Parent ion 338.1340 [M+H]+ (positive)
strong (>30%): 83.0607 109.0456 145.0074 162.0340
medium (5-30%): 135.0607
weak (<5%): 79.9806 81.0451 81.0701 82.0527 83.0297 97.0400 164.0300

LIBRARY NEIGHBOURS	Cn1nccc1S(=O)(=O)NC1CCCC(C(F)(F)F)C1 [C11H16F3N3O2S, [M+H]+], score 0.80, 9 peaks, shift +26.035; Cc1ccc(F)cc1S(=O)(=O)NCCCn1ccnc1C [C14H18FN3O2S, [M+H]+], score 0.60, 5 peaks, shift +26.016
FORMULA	C16H20FN3O2S
FRAGMENTS	145.0074 C4H5N2O2S+; 135.0607 C9H8F+; 109.0456 C7H6F+; 83.0607 C4H7N2+; 79.9806 H2NO2S+
SMILES	Cn1cc(S(=O)(=O)NCC2(c3ccc(F)cc3)CCCC2)cn1
INSTRUMENT	Bruker timsTOF Pro 2
COLLISION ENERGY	40 eV
CCS	174.2
